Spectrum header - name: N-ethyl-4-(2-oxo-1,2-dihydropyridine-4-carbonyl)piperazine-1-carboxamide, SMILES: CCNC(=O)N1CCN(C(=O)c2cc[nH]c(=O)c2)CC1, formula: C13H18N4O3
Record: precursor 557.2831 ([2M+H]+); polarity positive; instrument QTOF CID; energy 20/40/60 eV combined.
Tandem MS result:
279.1461 89% (C13H19N4O3+)
234.0879 7% (C11H12N3O3+)
208.1089 100% (C10H14N3O2+)
191.0826 4% (C10H11N2O2+)
165.0667 18% (C8H9N2O2+)
148.0403 3% (C8H6NO2+)
122.0243 24% (C6H4NO2+)
94.0290 3% (C5H4NO+)
Collision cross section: 227.7
